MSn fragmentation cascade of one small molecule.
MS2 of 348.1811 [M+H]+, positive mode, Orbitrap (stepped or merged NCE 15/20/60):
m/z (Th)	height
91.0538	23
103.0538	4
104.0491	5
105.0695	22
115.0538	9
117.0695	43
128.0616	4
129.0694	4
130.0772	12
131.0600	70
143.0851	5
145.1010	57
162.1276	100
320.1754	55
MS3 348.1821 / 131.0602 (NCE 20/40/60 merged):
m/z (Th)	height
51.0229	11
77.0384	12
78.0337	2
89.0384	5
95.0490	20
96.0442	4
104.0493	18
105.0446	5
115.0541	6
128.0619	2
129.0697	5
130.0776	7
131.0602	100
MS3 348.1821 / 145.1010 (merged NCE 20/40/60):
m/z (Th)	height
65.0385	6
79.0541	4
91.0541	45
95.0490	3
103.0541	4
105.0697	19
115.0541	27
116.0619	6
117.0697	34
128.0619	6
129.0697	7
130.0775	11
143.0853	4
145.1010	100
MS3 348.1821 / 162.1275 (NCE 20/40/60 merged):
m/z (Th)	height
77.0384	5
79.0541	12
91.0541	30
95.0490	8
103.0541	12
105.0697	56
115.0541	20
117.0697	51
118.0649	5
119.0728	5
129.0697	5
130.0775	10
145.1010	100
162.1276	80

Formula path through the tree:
C20H22N5O+, minus C9H9N5O gives C11H13+
C20H22N5O+, minus C9H6N4O gives C11H16N+
Candidate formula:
C20H21N5O
Molecular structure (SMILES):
CCC1c2ccccc2CCN1C(=O)Cc1ccc(-n2cnnn2)cc1
